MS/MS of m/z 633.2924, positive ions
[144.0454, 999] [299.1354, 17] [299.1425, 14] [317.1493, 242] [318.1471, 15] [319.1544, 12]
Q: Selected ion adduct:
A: [2M+H]+
Q: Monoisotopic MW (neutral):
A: 316.1423
Q: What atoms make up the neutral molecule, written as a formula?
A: C17H20N2O4
Q: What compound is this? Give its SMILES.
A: O=C(O)CCN(C(=O)c1ccc2[nH]ccc2c1)C1CCOCC1
Q: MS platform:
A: Bruker timsTOF Pro 2
Q: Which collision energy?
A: 40 eV
Q: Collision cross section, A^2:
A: 246.0
